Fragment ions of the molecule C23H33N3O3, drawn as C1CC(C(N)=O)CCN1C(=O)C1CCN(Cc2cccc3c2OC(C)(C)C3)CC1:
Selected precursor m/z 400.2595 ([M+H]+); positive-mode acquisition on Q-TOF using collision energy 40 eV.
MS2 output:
m/e | intensity | Annotation
:-: | :-: | :-:
119.0500 | 0.10 | C8H7O+
161.0969 | 1.00 | C11H13O+
272.1655 | 0.02 | C17H22NO2+
400.2609 | 0.04 | C23H34N3O3+
